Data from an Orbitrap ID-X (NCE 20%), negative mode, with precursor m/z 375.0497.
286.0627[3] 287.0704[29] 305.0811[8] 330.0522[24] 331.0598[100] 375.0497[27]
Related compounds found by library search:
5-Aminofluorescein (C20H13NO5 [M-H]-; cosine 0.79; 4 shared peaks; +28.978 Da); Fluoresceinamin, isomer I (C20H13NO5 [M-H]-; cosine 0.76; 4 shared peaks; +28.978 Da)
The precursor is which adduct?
[M-H]-
Formula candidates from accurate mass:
C7H18Cl2F3N6O2P (+3.1 ppm), C21H12O7 (-3.5 ppm), C17H16N2O4S2 (+4.9 ppm); 89 CHNOPSFCl formulas within 5 ppm
Chemical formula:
C21H12O7
Identify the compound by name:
6-Carboxyfluorescein
Best-matching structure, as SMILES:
c1c(C(=O)O)ccc2c1C1(OC2=O)c2ccc(O)cc2Oc2cc(O)ccc21
